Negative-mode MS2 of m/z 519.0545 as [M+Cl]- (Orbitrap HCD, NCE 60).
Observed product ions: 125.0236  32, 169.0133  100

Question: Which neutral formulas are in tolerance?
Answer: C20H20O14 (-0.4 ppm), C17H20F3N2O9P (-1.6 ppm), C16H23F6N2O2PS2 (+1.7 ppm), C26H23ClFO2PS (+4.6 ppm), C18H19F3O12 (+4.6 ppm); 249 CHNOPSFCl formulas within 5 ppm
Question: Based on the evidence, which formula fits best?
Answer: C20H20O14
Question: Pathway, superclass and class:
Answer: Shikimates and Phenylpropanoids > Phenolic acids (C6-C1) > Gallotannins
Question: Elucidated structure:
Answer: O=C(OCC1OC(O)C(O)(COC(=O)c2cc(O)c(O)c(O)c2)C1O)c1cc(O)c(O)c(O)c1
Question: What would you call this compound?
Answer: Hamamelitannin
